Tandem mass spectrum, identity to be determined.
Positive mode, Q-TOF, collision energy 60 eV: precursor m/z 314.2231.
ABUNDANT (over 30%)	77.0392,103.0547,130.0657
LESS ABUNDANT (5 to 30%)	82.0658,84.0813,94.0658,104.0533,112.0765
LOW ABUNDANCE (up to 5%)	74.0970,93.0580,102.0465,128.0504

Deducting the [M+H]+ adduct from the precursor gives 314.2231 - 1.0073 = 313.2158 Da.
11 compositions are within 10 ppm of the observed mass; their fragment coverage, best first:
C19H27N3O +1.3 ppm, 94%
C12H24FN9 +6.2 ppm, 66%
C16H31N3OS -9.5 ppm, 37%
C16H28FN3O2 -2.3 ppm, 32%
A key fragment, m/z 112.0765, matches C6H10NO+ derived from C19H27N3O and has no counterpart in C12H24FN9.
Formula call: C19H27N3O | +1.3 ppm | RDBE 8
Peak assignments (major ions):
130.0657 C9H8N+, loss of C10H20N2O
128.0504 C9H6N+, loss of C10H22N2O
112.0765 C6H10NO+, loss of C13H18N2
103.0547 C8H7+, loss of C11H21N3O
94.0658 C6H8N+, loss of C13H20N2O
84.0813 C5H10N+, loss of C14H18N2O; tetrahydropyridinium (piperidine type)
82.0658 C5H8N+, loss of C14H20N2O
77.0392 C6H5+, loss of C13H23N3O; phenyl
74.0970 C4H12N+, loss of C15H16N2O
Assign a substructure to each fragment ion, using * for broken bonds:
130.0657 *C(C)c1cccc(C#N)c1
128.0504 *C(C)c1cccc(C#N)c1
103.0547 *c1cccc(C(*)C)c1
84.0813 *C1CCN(*)CC1
Record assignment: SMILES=CCN(CC)C(=O)C1CCN(C(C)c2cccc(C#N)c2)CC1; formula=C19H27N3O
